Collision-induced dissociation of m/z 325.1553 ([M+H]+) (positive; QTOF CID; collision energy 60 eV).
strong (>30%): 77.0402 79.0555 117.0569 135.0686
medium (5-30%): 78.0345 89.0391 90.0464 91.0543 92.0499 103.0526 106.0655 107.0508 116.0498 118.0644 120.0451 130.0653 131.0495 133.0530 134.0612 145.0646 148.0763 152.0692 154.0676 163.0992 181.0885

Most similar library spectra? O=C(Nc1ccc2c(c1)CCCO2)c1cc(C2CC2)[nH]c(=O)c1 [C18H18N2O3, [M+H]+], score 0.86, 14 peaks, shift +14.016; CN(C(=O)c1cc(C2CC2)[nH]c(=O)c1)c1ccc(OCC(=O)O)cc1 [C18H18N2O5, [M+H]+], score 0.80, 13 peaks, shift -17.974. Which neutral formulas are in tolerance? C12H20N8OS (-0.2 ppm), C19H20N2O3 (+1.9 ppm), C18H25ClO3 (-3.7 ppm), C9H21ClF4N6 (+8.6 ppm), C12H25N2O6P (+9.3 ppm); 42 CHNOPSFCl formulas within 10 ppm. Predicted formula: C19H20N2O3. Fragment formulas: 135.0686 C8H9NO+, 117.0569 C8H7N+, 91.0543 C7H7+, 79.0555 C6H7+, 77.0402 C6H5+. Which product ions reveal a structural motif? 91.0543 = benzyl/tropylium, 77.0402 = phenyl. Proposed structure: N(C(=O)c1cc(C2CC2)[nH]c(=O)c1)c1ccc2c(c1)CC(C)(C)O2.
